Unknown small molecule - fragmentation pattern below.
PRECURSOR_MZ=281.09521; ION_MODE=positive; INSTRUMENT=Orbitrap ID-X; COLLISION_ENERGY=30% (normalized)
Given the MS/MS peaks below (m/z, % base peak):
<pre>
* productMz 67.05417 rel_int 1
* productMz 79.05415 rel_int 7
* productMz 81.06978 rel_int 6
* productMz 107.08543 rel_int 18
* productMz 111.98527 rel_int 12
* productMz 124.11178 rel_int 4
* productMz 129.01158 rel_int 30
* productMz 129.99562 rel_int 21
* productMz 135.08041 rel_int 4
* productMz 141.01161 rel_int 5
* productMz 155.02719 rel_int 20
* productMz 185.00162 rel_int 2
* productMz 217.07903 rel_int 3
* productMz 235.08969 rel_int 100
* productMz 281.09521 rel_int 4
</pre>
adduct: [M+H]+
formula: C13H16N2O3S
smiles: O=C(O)C1CC2CCCCC2N1C(=O)c1cscn1
